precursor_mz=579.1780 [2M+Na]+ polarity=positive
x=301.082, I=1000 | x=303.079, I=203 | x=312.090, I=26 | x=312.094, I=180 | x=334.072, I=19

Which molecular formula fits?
C13H15ClN4O
Instrument:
Bruker timsTOF Pro 2
CE:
20 eV
CCS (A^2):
237.2
